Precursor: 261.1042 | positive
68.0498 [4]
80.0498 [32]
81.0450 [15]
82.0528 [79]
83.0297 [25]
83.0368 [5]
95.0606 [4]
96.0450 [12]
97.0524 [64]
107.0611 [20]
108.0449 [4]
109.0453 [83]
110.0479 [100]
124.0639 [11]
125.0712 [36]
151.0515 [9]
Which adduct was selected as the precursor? [M+H]+
Exact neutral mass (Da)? 260.0961
Possible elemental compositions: C8H19Cl2FN4 (-0.6 ppm), C15H17O2P (+1.2 ppm), C14H13FN2O2 (+3.1 ppm), C11H17FN2O2S (-9.8 ppm); 22 CHNOPSFCl formulas within 10 ppm
Proposed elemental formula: C14H13FN2O2
Top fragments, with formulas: 110.0479 C5H6N2O+; 109.0453 C7H6F+; 82.0528 C4H6N2+
What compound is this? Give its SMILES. Cn1cc(NC(=O)Cc2ccccc2F)ccc1=O
MS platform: Bruker timsTOF Pro 2
Energy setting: 60 eV
Collision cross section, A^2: 160.9
